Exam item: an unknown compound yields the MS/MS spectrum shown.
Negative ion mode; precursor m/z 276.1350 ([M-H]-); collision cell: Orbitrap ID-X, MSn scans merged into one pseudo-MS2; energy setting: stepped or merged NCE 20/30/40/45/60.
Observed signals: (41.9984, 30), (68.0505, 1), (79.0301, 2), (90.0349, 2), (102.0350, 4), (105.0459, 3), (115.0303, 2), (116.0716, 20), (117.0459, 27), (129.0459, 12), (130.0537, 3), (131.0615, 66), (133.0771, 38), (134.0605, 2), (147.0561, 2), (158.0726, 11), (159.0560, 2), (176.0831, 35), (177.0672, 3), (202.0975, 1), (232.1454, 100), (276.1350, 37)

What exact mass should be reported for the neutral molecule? 277.1426
Assign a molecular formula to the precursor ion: C14H18N3O3-
Main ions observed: 232.1454 C13H18N3O-, 176.0831 C9H10N3O-, 133.0771 C8H9N2-, 131.0615 C8H7N2-, 41.9984 CNO-
Suggest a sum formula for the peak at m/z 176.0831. C9H10N3O-
Identify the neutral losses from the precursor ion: CO2 (carbon dioxide) to 232.1454
Structurally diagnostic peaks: 41.9984 = cyanate
Which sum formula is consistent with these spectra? C14H19N3O3
RDB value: 7
Detected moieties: carboxylic acid, amide, pyrimidine
Translate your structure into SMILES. O=C(O)CCCCNC(=O)C1CCc2ncncc2C1
